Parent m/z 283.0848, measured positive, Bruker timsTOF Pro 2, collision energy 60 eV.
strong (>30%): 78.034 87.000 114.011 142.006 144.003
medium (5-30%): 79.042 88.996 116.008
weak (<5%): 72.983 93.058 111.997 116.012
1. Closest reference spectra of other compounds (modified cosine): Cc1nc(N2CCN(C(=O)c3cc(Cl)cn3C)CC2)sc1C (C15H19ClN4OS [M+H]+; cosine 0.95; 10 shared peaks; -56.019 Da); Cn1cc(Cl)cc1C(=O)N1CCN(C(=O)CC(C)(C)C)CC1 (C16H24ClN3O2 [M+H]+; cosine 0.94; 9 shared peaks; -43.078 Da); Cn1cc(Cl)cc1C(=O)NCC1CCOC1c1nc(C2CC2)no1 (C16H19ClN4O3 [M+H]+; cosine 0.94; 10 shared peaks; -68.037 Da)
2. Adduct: [M+H-H2O]+
3. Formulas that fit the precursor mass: C13H23Cl2FS (-0.2 ppm), C10H20O8S (+0.7 ppm), C13H17ClN2O4 (+1.3 ppm), C16H16ClF3 (-3.9 ppm), C14H20O3S2 (+9.0 ppm); 49 CHNOPSFCl formulas within 10 ppm
4. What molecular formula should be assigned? C13H17ClN2O4
5. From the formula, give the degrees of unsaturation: 6
6. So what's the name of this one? 4-{[(4-chloro-1-methyl-1H-pyrrol-2-yl)formamido]methyl}oxane-4-carboxylic acid
7. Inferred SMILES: Cn1cc(Cl)cc1C(=O)NCC1(C(=O)O)CCOCC1
